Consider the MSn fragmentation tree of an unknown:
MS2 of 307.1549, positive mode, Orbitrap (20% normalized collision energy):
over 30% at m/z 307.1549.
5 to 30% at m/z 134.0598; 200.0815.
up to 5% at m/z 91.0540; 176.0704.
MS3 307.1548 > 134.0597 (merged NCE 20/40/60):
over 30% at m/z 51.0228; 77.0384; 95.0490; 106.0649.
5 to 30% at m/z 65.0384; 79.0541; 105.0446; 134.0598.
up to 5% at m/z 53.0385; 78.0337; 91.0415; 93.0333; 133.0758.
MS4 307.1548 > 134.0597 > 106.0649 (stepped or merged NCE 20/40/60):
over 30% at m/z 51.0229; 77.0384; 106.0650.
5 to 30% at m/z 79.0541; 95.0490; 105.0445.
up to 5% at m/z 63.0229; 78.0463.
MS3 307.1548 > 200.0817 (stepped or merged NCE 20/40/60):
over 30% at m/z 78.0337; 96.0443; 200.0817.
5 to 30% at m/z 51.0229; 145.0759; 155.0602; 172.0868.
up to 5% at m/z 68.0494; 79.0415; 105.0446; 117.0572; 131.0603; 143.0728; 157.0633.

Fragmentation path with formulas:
C18H19N4O+ -(C10H11N3)-> C8H8NO+ -(CO)-> C7H8N+
C18H19N4O+ -(C7H9N)-> C11H10N3O+
Adduct: [M+H]+
Formula: C18H18N4O
Smiles: CCc1c(C(=O)N(C)c2ccccc2)cnn1-c1ccccn1
